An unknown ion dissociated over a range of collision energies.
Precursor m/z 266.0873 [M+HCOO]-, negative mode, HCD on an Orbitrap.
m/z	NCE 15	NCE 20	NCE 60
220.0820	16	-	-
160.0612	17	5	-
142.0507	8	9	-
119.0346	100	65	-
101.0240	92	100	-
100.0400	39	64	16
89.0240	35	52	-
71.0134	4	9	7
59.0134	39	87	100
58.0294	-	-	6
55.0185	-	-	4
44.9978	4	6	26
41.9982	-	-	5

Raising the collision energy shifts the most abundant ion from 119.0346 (C4H7O4-) to 59.0134 (C2H3O2-).
FRAGMENTS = 220.0820 C8H14NO6-, 160.0612 C6H10NO4-, 119.0346 C4H7O4-, 101.0240 C4H5O3-, 100.0400 C4H6NO2-, 89.0240 C3H5O3-, 59.0134 C2H3O2-, 44.9978 CHO2-
FORMULA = C8H15NO6
NP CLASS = Carbohydrates > Aminosugars and aminoglycosides
SMILES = CC(=O)NC1C(O)OC(CO)C(O)C1O
REPORTED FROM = Homo sapiens, Escherichia coli, Caenorhabditis elegans
